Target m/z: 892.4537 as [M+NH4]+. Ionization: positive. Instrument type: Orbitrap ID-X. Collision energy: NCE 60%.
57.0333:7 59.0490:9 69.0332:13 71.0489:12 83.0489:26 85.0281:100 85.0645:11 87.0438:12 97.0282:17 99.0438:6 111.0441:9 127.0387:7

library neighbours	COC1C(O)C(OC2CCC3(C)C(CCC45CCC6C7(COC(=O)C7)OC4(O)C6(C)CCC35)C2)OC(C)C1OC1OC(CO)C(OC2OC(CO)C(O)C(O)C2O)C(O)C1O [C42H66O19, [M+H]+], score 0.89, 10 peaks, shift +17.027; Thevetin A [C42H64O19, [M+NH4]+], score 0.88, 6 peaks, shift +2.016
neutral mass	874.4198
formula	C42H66O19
groups	lactone, alcohol, methoxy, glycoside, steroid-type tetracycle
smiles	COC1C(O)C(OC2CCC3(C)C(CCC4C3CCC35COC6(COC(=O)C6)C3CCC45O)C2)OC(C)C1OC1OC(CO)C(OC2OC(CO)C(O)C(O)C2O)C(O)C1O
